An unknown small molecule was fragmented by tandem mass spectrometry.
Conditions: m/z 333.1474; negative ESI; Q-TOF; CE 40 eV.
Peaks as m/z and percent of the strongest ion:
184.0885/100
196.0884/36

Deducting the [M-H]- adduct from the precursor gives 333.1474 + 1.0073 = 334.1547 Da.
Formula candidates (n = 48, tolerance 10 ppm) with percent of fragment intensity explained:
C20H21F3O +0.7 ppm, 100%
C18H18N6O +1.4 ppm, 100%
C17H22F4O2 -2.7 ppm, 100%
C17H22N2O5 +5.4 ppm, 100%
C22H22O3 -6.6 ppm, 100%
On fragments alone C18H18N6O and C22H22O3 are a draw. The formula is C18H18N6O (+1.4 ppm, RDBE 13).
Top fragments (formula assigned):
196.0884 C12H10N3-, loss of C6H7N3O
184.0885 C11H10N3-, loss of C7H7N3O
Assigned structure Cc1nnccc1C(=O)N1CCCC1c1nc(-c2ccccc2)n[nH]1; molecular formula C18H18N6O.
